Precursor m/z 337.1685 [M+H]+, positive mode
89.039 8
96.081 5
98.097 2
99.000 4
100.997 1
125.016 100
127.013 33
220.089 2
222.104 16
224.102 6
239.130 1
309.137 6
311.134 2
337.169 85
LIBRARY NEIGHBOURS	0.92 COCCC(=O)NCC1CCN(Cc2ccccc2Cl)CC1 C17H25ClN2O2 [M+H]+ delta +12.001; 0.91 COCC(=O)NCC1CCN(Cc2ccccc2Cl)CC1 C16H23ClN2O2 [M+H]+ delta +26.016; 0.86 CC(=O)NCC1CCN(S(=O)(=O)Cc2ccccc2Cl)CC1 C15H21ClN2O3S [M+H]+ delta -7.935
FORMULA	C18H25ClN2O2
FRAGMENTS	309.137 C16H22ClN2O2+, 222.104 C13H17ClN+, 125.016 C7H6Cl+, 96.081 C6H10N+, 89.039 C7H5+
DIAGNOSTIC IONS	125.016 = chlorobenzyl
SMILES	O=C(NCC1CCN(Cc2ccccc2Cl)CC1)C1(O)CCC1
INSTRUMENT	Bruker timsTOF Pro 2
COLLISION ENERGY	20/40/60 eV combined
CCS	175.2
